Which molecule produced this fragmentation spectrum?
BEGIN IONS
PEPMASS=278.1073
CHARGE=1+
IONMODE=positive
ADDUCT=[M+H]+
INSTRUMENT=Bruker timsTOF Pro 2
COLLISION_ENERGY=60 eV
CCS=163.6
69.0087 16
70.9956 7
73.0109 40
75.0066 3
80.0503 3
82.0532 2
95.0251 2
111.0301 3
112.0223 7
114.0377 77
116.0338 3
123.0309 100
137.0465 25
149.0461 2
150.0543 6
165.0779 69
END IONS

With [M+H]+ as the ion type, we get M = 278.1073 - 1.0073 = 277.1000.
Tolerance 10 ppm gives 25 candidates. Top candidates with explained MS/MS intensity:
C12H15N5OS +1.1 ppm, 98%
C9H16FN5O2S -3.1 ppm, 99%
C10H20N3O2PS -4.9 ppm, 99%
Tied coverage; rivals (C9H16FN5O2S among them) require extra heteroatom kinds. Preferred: C12H15N5OS, +1.1 ppm, RDBE 8.
Fragment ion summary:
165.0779 C7H9N4O+, loss of C5H7NS
150.0543 C6H6N4O+, loss of C6H10NS
137.0465 C5H5N4O+, loss of C7H11NS
123.0309 C4H3N4O+, loss of C8H13NS
114.0377 C5H8NS+, loss of C7H8N4O
112.0223 C5H6NS+, loss of C7H10N4O
111.0301 C3H3N4O+, loss of C9H13NS
Substructure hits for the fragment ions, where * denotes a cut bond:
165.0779 *C(=O)Nc1nnc2n1CCCC2
114.0377 *c1sc(C)nc1C
112.0223 *c1sc(C)nc1C
Top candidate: 2,4-dimethyl-N-{5H,6H,7H,8H-[1,2,4]triazolo[4,3-a]pyridin-3-yl}-1,3-thiazole-5-carboxamide, C12H15N5OS, SMILES Cc1nc(C)c(C(=O)Nc2nnc3n2CCCC3)s1
